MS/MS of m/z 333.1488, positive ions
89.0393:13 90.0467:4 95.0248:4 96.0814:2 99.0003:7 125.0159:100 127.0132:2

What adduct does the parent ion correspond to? [M+H]+
Formulas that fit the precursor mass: C17H21ClN4O (+3.4 ppm), C12H26FO7P (+4.5 ppm), C17H20F4O2 (+4.8 ppm); 56 CHNOPSFCl formulas within 10 ppm
Determine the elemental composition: C17H21ClN4O
The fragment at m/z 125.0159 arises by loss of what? C10H16N4O
Is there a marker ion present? 125.0159 = chlorobenzyl
What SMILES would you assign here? O=C(NCC1CCN(Cc2ccccc2Cl)CC1)c1cc[nH]n1
Instrument: Bruker timsTOF Pro 2
Collision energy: 60 eV
Collision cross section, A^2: 176.3
